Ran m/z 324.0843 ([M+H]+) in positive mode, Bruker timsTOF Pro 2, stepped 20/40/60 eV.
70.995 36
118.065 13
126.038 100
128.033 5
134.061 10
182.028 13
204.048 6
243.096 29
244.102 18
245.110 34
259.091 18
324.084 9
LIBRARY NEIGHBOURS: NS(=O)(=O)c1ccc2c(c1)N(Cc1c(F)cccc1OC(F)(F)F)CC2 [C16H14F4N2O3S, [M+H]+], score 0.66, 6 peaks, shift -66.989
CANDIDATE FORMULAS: C14H17N3O2S2 (+2.5 ppm), C8H19F2N3O4S2 (-4.6 ppm), C7H20ClFN5O2PS (+6.9 ppm), C22H10FNO (+7.4 ppm); 72 CHNOPSFCl formulas within 10 ppm
FORMULA: C14H17N3O2S2
SMILES: CCc1nc(CN2CCc3cc(S(N)(=O)=O)ccc32)cs1
